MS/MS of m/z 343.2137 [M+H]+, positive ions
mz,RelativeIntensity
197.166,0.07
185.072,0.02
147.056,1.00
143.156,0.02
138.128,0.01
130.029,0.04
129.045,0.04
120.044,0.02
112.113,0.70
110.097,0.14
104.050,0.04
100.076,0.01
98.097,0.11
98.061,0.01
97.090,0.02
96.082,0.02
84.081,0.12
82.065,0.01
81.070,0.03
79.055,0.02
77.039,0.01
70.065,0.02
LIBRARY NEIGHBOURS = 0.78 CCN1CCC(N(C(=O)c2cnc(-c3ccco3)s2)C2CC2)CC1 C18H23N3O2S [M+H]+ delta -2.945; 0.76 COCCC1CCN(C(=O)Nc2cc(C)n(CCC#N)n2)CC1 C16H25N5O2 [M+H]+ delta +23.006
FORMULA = C19H26N4O2
SMILES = CN1CCCC(CN(C)C(=O)CCn2cnc3ccccc3c2=O)C1
INSTRUMENT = Bruker timsTOF Pro 2
COLLISION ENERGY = 60 eV
CCS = 178.9
